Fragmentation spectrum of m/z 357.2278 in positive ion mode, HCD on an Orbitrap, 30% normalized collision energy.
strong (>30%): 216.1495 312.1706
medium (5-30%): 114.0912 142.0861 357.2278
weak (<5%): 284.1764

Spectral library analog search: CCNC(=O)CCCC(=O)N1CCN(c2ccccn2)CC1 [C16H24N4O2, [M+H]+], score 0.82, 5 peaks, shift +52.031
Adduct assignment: [M+H]+
Candidate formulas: C10H26F2N10O2 (-0.9 ppm), C19H32O6 (+1.8 ppm), C20H28N4O2 (-2.0 ppm), C11H30FN8O2P (-2.3 ppm), C15H31F3N4S (-4.6 ppm); 20 CHNOPSFCl formulas within 5 ppm
Give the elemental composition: C20H28N4O2
Top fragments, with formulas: 312.1706 C18H22N3O2+, 284.1764 C17H22N3O+, 216.1495 C13H18N3+, 142.0861 C7H12NO2+, 114.0912 C6H12NO+
Proposed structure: CCNC(=O)CCCC(=O)N1CCCC(c2nc3ccc(C)cc3[nH]2)C1
Identify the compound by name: N-ethyl-5-[3-(5-methyl-1H-1,3-benzodiazol-2-yl)piperidin-1-yl]-5-oxopentanamide
